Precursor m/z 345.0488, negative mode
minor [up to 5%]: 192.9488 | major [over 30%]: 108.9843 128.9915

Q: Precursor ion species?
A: [M-H]-
Q: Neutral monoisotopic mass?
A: 346.0554
Q: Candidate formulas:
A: C14H16ClFN2O3S (+1.9 ppm), C12H12F2N4O4S (+3.9 ppm), C11H15Cl2F3N4O (-4.1 ppm), C14H11ClN6O3 (-5.9 ppm), C11H20ClFN2O3S2 (-7.8 ppm); 126 CHNOPSFCl formulas within 10 ppm
Q: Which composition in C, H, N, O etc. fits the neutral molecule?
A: C14H16ClFN2O3S
Q: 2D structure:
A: CN(C)C(CNS(=O)(=O)c1ccc(Cl)cc1F)c1ccco1
Q: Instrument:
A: Bruker timsTOF Pro 2
Q: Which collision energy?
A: 60 eV
Q: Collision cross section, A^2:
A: 176.1
